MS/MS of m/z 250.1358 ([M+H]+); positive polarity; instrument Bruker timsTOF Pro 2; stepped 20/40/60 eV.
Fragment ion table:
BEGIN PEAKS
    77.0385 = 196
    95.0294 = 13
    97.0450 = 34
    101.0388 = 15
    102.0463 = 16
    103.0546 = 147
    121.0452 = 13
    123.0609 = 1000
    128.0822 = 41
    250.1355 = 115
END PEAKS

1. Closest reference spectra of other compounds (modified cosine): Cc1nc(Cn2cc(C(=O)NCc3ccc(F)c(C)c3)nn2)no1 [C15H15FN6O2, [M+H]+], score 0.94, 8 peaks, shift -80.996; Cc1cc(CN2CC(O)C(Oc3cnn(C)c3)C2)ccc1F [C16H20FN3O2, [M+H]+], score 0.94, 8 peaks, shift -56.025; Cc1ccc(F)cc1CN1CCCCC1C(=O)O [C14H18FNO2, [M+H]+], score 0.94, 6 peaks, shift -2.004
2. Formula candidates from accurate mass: C10H17F2N3O2 (-1.4 ppm), C13H16FN3O (+3.1 ppm), C11H21FNO2P (-3.5 ppm), C13H19N3S (-5.8 ppm), C16H15N3 (+7.7 ppm); 9 CHNOPSFCl formulas within 10 ppm
3. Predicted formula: C13H16FN3O
4. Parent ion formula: C13H17FN3O+
5. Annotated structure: Cc1ccc(CNc2nnc(C(C)C)o2)cc1F
6. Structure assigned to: N-[(3-fluoro-4-methylphenyl)methyl]-5-(propan-2-yl)-1,3,4-oxadiazol-2-amine
